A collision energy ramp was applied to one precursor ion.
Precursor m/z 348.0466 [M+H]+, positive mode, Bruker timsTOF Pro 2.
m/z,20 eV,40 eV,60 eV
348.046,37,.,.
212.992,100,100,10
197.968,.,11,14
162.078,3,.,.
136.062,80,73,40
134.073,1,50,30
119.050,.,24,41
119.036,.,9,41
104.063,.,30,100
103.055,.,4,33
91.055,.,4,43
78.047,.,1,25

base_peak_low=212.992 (C9H10BrO+); base_peak_high=104.063 (C8H8+)
Question: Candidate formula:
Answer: C14H14BrN5O
Question: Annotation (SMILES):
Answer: COc1cc(Br)ccc1C(C)Nc1ncnc2nc[nH]c12
Question: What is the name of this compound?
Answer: N-[1-(4-bromo-2-methoxyphenyl)ethyl]-7H-purin-6-amine
